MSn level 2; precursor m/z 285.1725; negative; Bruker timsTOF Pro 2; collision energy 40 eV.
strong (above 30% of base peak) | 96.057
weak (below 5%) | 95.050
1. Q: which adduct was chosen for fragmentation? [M-H]-
2. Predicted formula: C16H22N4O
3. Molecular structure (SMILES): Cc1ccc(NC(=O)CC(C)n2nc(C)nc2C)c(C)c1
